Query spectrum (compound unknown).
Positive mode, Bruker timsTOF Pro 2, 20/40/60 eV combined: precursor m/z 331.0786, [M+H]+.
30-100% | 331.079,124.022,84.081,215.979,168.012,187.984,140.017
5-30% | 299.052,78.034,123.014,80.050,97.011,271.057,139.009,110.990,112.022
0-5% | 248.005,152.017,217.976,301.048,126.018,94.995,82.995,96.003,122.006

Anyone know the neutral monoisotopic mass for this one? 330.0708. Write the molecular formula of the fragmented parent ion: C13H19N2O4S2+. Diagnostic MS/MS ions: 84.081 = tetrahydropyridinium (piperidine type). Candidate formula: C13H18N2O4S2. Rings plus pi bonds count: 6. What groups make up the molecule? ester, methoxy, sulfonamide, thioether, pyridine, piperidine. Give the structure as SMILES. COC(=O)CSc1ccc(S(=O)(=O)N2CCCCC2)cn1. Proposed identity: methyl 2-{[5-(piperidine-1-sulfonyl)pyridin-2-yl]sulfanyl}acetate.
